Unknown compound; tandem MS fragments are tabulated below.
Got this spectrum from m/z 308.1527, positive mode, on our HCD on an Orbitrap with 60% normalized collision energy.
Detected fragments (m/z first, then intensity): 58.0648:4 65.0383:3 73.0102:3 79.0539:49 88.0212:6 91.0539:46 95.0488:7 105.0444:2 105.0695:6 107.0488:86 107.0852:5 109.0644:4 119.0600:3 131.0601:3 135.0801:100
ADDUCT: [M+H]+
PRECURSOR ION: C14H22N5OS+
FRAGMENTS: 135.0801 C9H11O+, 107.0852 C8H11+, 107.0488 C7H7O+, 105.0695 C8H9+, 95.0488 C6H7O+, 91.0539 C7H7+, 88.0212 C3H6NS+, 79.0539 C6H7+
FORMULA: C14H21N5OS
RDBE: 7
SMILES: CCOc1cccc(CNCCCSc2nnnn2C)c1
